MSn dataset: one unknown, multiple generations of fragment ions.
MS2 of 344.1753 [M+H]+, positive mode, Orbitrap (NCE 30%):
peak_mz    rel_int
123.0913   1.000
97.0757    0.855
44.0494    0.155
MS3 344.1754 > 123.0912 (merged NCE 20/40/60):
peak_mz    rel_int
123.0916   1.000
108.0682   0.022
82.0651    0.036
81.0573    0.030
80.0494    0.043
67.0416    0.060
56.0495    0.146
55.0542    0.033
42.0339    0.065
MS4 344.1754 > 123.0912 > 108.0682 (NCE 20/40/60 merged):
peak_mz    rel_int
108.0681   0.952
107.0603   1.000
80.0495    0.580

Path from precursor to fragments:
C14H26N5O3S+ -(C7H15N3O3S)-> C7H11N2+ -(CH3)-> C6H8N2+
{"formula": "C14H25N5O3S", "smiles": "Cc1c(C(C)NC(=O)NC2CCN(S(C)(=O)=O)CC2)cnn1C"}
